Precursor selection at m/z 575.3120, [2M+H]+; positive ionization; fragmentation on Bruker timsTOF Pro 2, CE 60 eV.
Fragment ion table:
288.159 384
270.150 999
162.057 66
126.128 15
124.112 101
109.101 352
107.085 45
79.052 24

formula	C17H21NO3
name	3-{[({bicyclo[2.2.1]heptan-1-yl}methyl)carbamoyl]methyl}benzoic acid
smiles	C1CC2CCC1(CNC(=O)Cc1cccc(C(=O)O)c1)C2
